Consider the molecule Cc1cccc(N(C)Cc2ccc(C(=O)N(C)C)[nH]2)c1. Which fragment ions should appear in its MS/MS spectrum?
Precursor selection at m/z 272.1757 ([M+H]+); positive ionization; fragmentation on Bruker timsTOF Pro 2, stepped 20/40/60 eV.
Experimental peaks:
[[77.039]=3 C6H5+ | [78.035]=15 C5H4N+ | [80.050]=3 C5H6N+ | [91.055]=2 C7H7+ | [103.055]=2 C8H7+ | [105.070]=6 C8H9+ | [106.029]=28 C6H4NO+ | [107.073]=2 C7H9N+ | [108.045]=3 C6H6NO+ | [120.081]=4 C8H10N+ | [121.089]=4 C8H11N+ | [122.097]=5 C8H12N+ | [123.093]=3 C7H11N2+ | [134.097]=49 C9H12N+ | [151.087]=100 C8H11N2O+ | [183.091]=4 C12H11N2+ | [227.119]=25 C14H15N2O+]
